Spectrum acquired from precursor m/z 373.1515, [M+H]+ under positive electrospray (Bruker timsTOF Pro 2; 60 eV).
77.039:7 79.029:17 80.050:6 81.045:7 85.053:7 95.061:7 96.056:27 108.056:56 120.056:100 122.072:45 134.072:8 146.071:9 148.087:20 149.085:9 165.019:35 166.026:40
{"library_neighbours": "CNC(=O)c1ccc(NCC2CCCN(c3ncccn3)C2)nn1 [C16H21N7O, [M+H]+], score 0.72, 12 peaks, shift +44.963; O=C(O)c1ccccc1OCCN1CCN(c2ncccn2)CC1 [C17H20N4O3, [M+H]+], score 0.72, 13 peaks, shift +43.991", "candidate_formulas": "C15H27ClF2N2O2S (-2.0 ppm), C18H20N4O5 (+2.3 ppm), C17H31Cl2FOS (-3.9 ppm); 98 CHNOPSFCl formulas within 10 ppm", "formula": "C18H20N4O5", "fragments": "165.019 C8H5O4+; 148.087 C8H10N3+; 146.071 C8H8N3+; 122.072 C6H8N3+; 120.056 C6H6N3+; 108.056 C5H6N3+; 96.056 C4H6N3+; 79.029 C4H3N2+", "rdbe": "11", "smiles": "COc1cc(C(=O)O)ccc1OCC(=O)N1CCN(c2ncccn2)CC1"}
